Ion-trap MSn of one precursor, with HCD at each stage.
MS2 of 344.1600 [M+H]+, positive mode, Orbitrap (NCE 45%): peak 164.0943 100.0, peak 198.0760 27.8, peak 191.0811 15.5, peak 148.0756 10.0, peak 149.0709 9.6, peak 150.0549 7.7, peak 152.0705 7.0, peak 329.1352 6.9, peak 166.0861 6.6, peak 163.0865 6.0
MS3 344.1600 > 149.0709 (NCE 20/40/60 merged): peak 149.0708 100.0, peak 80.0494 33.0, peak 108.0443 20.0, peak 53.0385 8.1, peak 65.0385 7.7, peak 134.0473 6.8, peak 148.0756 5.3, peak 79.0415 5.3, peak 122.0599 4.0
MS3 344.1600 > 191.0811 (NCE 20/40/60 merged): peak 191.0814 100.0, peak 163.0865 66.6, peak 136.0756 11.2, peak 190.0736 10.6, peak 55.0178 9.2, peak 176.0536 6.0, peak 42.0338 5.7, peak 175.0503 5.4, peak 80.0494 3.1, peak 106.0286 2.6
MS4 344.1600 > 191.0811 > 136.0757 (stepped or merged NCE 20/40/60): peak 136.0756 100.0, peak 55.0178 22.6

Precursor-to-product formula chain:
C18H22N3O4+ -(C10H13NO3)-> C8H9N2O+
C18H22N3O4+ -(C8H11NO2)-> C10H11N2O2+ -(C2HNO)-> C8H10NO+
Proposed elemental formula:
C18H21N3O4
Proposed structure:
CN1CCOc2ccc(NC(=O)c3coc(C4CCOCC4)n3)cc21
